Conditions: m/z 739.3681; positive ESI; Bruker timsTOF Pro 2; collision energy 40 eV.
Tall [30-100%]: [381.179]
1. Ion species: [2M+Na]+
2. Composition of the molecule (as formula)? C20H26N2O4
3. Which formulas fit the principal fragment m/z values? 381.179 C20H26N2NaO4+
